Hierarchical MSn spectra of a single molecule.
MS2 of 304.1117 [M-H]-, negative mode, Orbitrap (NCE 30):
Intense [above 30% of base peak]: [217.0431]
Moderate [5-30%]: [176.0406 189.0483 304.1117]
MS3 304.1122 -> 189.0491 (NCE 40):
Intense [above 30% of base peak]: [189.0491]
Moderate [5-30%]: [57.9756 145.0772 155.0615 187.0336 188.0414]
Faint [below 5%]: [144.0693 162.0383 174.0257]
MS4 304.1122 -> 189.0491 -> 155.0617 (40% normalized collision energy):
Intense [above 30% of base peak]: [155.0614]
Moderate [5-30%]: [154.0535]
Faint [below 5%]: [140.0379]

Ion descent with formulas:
C15H18N3O2S- -(C5H9NO2)-> C10H9N2S- -(H2S)-> C10H7N2-
1. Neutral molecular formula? C15H19N3O2S
2. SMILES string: c1(C)ccc2[nH]c(SCC(=O)N3CCOCC3)nc2c1C
